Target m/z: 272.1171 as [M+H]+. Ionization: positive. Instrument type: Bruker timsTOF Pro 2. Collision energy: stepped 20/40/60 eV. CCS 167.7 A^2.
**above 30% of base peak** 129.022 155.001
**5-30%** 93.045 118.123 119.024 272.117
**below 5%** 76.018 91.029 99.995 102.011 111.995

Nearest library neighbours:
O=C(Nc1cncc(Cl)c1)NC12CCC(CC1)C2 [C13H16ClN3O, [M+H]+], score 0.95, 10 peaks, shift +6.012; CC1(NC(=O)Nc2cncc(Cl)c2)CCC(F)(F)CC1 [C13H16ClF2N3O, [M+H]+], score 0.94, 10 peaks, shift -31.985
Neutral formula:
C12H18ClN3O2
Total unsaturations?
5
Proposed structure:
CC(C)(C)C(CO)NC(=O)Nc1cncc(Cl)c1
Can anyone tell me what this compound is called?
1-(5-chloropyridin-3-yl)-3-[(2S)-1-hydroxy-3,3-dimethylbutan-2-yl]urea
